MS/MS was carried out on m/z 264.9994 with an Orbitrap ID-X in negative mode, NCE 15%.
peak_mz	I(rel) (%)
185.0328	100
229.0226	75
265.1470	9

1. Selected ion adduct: [M+Cl]-
2. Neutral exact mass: 230.0303
3. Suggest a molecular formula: C9H5F3N2O2
4. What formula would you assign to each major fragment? 229.0226 C9H4F3N2O2-, 185.0328 C8H4F3N2-
5. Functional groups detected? carboxylic acid, pyridine, imidazole, trifluoromethyl
6. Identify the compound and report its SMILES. O=C(O)c1cccn2cc(C(F)(F)F)nc12
7. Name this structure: 2-(Trifluoromethyl)imidazo[1,2-a]pyridine-8-carboxylic acid
